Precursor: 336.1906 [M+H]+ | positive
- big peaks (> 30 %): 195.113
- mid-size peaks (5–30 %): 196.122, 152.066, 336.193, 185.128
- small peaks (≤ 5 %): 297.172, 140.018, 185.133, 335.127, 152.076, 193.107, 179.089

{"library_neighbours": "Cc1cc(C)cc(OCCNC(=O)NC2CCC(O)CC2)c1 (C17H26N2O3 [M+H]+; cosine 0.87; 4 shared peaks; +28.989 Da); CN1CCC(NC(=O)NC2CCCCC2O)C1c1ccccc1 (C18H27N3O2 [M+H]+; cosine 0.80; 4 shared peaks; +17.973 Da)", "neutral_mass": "335.1845", "formula": "C17H25N3O4", "fragments": "195.113 C10H15N2O2+, 185.128 C9H17N2O2+", "smiles": "CC(=O)Nc1cccc(OCCNC(=O)NC2CCC(O)CC2)c1", "instrument": "Bruker timsTOF Pro 2", "collision_energy": "20 eV", "ccs": "179.9"}
